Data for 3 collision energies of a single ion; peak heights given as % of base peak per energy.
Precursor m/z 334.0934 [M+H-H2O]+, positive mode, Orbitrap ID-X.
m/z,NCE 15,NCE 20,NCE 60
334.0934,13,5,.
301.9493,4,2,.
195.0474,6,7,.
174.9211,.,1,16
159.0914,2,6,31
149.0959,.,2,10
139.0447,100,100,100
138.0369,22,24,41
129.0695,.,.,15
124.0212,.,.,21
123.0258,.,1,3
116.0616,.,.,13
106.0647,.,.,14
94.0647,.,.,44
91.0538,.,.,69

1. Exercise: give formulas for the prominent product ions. 139.0447 C7H9NS+, 138.0369 C7H8NS+, 129.0695 C10H9+, 124.0212 C6H6NS+, 116.0616 C9H8+, 91.0538 C7H7+
2. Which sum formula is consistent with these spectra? C17H21NO3S2
3. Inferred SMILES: CC(O)(CNS(=O)(=O)c1ccc2c(c1)CCCC2)c1cccs1
